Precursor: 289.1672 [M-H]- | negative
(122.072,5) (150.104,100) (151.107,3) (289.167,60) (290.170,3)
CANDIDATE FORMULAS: C15H22N4O2 (+0.7 ppm), C8H19FN10O (+6.0 ppm), C13H21F3N4 (+9.1 ppm); 13 CHNOPSFCl formulas within 10 ppm
FORMULA: C15H22N4O2
PRECURSOR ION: C15H21N4O2-
GROUPS: urea; pyrazole
SMILES: Cn1nc(C2CCC2)cc1NC(=O)NC1CC2CCC1O2
INSTRUMENT: Bruker timsTOF Pro 2
COLLISION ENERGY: 20 eV
CCS: 181.3
